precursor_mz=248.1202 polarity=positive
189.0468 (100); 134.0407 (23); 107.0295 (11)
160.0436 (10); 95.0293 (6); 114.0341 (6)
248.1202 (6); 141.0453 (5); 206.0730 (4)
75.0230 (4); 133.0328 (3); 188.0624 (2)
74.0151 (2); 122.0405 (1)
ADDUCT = [M+H]+
CANDIDATE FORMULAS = C15H18ClN (+0.6 ppm), C5H16ClF2N7 (+2.2 ppm), C11H19FNO2P (-3.3 ppm), C13H14FN3O (+3.4 ppm), C13H17N3S (-5.6 ppm); 11 CHNOPSFCl formulas within 10 ppm
FORMULA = C13H14FN3O
FRAGMENTS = 189.0468 C10H6FN2O+; 160.0436 C9H5FN2+; 95.0293 C6H4F+
SMILES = CC(C)NC(=O)c1ccn(-c2ccccc2F)n1
INSTRUMENT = Bruker timsTOF Pro 2
COLLISION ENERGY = 20/40/60 eV combined
CCS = 155.7
